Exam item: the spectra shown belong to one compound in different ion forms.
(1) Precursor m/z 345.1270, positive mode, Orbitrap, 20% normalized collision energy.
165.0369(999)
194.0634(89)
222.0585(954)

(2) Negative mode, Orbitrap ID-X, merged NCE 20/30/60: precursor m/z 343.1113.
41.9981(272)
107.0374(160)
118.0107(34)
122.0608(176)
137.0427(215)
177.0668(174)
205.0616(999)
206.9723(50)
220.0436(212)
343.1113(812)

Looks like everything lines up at 344.1197 from 345.1270 as [M+H]+, 344.1186 from 343.1113 as [M-H]- neutral.
What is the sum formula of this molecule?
C18H20N2O3S
Write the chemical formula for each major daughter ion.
from the [M+H]+ precursor, 222.0585 C11H12NO2S+; 194.0634 C10H12NOS+; 165.0369 C9H9OS+
Proposed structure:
N(CC(=O)Nc1cccc(OC)c1)C(=O)c1cc2c(s1)CCCC2
